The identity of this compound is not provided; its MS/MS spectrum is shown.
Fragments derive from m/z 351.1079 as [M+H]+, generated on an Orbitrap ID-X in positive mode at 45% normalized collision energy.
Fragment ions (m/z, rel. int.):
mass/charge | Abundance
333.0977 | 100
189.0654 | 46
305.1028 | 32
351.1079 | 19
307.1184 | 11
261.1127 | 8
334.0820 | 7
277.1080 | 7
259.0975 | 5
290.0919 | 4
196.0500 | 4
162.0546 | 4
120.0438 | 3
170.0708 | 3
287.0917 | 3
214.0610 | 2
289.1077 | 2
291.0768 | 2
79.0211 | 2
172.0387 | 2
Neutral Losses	H3N (ammonia) to 334.0820; H2O (water) to 333.0977; CO2 (carbon dioxide) to 307.1184; CH2O2 (formic acid (or H2O + CO)) to 305.1028
Formula	C18H14N4O4
Smiles	O=C(O)c1ccc(Nc2nccc(Nc3cccc(C(=O)O)c3)n2)cc1
